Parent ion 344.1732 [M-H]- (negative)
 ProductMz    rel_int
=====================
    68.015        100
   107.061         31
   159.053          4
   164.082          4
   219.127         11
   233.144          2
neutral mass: 345.1801
formula: C17H23N5O3
groups: amide, tertiary amine, piperazine, pyrazole
smiles: c12c(C(=O)N3CCN(Cc4ccon4)CC3)n[nH]c1C(C)OC(C)C2
instrument: Bruker timsTOF Pro 2
collision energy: 60 eV
ccs: 192.7
